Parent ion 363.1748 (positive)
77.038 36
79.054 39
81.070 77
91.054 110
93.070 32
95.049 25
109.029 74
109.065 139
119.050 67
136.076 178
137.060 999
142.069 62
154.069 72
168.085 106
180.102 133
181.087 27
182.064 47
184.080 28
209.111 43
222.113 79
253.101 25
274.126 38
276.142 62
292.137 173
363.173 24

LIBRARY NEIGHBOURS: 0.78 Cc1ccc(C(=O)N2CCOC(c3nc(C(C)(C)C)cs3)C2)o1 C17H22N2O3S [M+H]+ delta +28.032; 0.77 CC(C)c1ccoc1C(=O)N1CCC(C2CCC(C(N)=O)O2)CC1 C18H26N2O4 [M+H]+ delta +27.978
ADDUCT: [M+H]+
CANDIDATE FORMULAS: C19H26N2O3S (+3.1 ppm), C16H24F2N2O5 (+6.1 ppm), C9H28ClN8O3P (-9.7 ppm); 71 CHNOPSFCl formulas within 10 ppm
FORMULA: C19H26N2O3S
FRAGMENTS: 137.060 C8H9O2+; 136.076 C8H10NO+; 109.065 C7H9O+
SMILES: c1(C(C)(C)C)csc(C2CN(C(=O)c3occc3C(C)C)CCO2)n1
INSTRUMENT: Bruker timsTOF Pro 2
COLLISION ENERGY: 40 eV
CCS: 181.8
